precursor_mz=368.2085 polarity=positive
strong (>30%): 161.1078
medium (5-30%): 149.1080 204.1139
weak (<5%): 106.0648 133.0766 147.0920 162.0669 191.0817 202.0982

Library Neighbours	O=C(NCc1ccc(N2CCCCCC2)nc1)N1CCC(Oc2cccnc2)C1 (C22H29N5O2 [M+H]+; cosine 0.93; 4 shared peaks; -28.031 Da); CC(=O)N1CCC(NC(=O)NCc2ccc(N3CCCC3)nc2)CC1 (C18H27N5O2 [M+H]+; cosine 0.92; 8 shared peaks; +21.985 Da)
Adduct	[M+H]+
Candidate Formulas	C17H34FNO2S2 (-0.8 ppm), C20H25N5O2 (+1.1 ppm), C12H30ClN9S (-5.8 ppm), C14H30ClN5O4 (+7.1 ppm); 35 CHNOPSFCl formulas within 10 ppm
Formula	C20H25N5O2
Fragments	204.1139 C11H14N3O+; 161.1078 C10H13N2+; 149.1080 C9H13N2+; 133.0766 C8H9N2+
Groups	urea, pyridine, pyrrolidine
Smiles	c1(OC2CCN(C(=O)NCc3ccc(N4CCCC4)nc3)C2)cccnc1
Instrument	Bruker timsTOF Pro 2
Collision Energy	40 eV
Ccs	182.8
